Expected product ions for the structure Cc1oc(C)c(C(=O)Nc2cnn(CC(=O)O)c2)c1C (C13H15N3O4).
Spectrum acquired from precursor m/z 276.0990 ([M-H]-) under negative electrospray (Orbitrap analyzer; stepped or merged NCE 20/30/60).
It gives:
- TALL (above 30% of base peak): 232.1084 [C12H14N3O2-]
- MEDIUM (5-30%): 109.0654 [C7H9O-] 41.9981 [CNO-] 217.0850 [C11H11N3O2-] 276.0983 [C13H14N3O4-] 152.0710 [C8H10NO2-] 205.0975
- SHORT (below 5%): 96.0562 [C4H6N3-]
